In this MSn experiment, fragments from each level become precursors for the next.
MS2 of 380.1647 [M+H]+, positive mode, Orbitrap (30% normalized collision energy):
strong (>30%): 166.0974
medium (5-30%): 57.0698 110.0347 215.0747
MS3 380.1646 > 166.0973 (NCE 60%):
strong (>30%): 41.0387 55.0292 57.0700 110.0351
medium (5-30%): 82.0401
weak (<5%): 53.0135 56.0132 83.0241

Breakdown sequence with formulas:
C18H24ClFN5O+ -(C10H12ClFN2)-> C8H12N3O+
{"formula": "C18H23ClFN5O", "smiles": "C1CN(c2ccc(F)cc2Cl)CCN1C(=O)Nc1cnn(CC(C)C)c1"}
